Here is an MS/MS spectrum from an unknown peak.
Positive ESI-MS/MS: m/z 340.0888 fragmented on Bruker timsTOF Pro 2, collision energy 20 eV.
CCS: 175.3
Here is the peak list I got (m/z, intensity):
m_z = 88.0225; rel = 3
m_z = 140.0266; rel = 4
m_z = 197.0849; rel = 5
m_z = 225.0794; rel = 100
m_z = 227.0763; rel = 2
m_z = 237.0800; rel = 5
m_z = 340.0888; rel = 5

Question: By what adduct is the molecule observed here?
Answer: [M+H]+
Question: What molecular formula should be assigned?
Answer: C15H18ClN3O2S
Question: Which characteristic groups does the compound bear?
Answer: amide; lactam; secondary amine; thioether; benzene ring; aryl chloride
Question: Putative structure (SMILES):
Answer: CN(C(=O)C1CSCN1)C1CCN(c2ccccc2Cl)C1=O
